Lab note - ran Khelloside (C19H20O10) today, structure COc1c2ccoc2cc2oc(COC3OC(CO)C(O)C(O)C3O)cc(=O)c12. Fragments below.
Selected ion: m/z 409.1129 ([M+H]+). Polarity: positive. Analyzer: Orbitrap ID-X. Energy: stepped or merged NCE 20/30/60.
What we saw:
[57.0333]=0.027(C3H5O+) [60.0204]=0.024(C2H4O2+) [61.0282]=0.029(C2H5O2+) [69.0333]=0.040(C4H5O+) [73.0280]=0.021(C3H5O2+) [85.0282]=0.058(C4H5O2+) [186.0312]=0.313(C11H6O3+) [187.0390]=0.120(C11H7O3+) [201.0547]=0.179(C12H9O3+) [203.0340]=0.054(C11H7O4+) [215.0338]=0.020(C12H7O4+) [216.0419]=0.037(C12H8O4+) [230.0209]=0.024(C12H6O5+) [230.0576]=0.083(C13H10O4+) [231.0656]=0.039(C13H11O4+) [232.0369]=0.800(C12H8O5+) [247.0602]=1.000(C13H11O5+) [409.1134]=0.689(C19H21O10+)
